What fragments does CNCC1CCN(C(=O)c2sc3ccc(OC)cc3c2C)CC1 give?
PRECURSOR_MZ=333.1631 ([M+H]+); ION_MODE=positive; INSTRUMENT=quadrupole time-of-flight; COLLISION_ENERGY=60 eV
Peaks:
133.066(3)
134.019(100)
147.027(4)
162.014(44)
177.038(43)
190.009(3)
205.033(21)
